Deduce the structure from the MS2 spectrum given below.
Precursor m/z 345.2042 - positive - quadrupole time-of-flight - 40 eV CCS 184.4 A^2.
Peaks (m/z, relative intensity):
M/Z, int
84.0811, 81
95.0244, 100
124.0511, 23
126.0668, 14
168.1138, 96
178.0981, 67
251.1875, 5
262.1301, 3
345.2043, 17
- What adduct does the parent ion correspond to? [M+H]+
- What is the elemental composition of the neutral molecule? C17H24N6O2
- Which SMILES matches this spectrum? C(C)(C)N(C)c1cnn(C2CCCN(C(=O)c3cc[nH]n3)C2)c(=O)c1
